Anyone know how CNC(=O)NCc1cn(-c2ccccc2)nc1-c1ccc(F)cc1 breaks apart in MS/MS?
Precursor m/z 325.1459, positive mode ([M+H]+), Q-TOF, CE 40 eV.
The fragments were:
M/Z	int %
148.057	21
234.072	17
235.079	14
238.091	25
239.098	35
250.091	22
251.099	100
294.105	37
